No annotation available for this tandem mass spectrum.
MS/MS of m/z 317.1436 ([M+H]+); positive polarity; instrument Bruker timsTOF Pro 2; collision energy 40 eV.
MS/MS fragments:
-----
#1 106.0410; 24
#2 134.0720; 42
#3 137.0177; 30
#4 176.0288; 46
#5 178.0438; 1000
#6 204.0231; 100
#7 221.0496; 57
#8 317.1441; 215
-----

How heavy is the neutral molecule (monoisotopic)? 316.1358
Q: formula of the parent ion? C16H21N4OS+
Annotated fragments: 221.0496 C9H9N4OS+, 204.0231 C9H6N3OS+, 178.0438 C8H8N3S+
Best-fit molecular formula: C16H20N4OS
Q: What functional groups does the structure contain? amide, thiazole, pyrimidine
Please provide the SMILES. Cc1nc(-c2ncccn2)sc1C(=O)NCC1CCCCC1
